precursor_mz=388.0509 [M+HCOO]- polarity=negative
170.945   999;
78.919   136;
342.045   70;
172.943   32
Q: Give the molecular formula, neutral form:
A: C13H18BrN3O3
Q: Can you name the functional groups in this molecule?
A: amide, urea, benzene ring, aryl bromide
Q: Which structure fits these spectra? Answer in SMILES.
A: CNC(=O)NCC(=O)NCC(C)Oc1ccccc1Br
Q: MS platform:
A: Bruker timsTOF Pro 2
Q: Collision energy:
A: 20/40/60 eV combined
Q: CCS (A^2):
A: 182.3
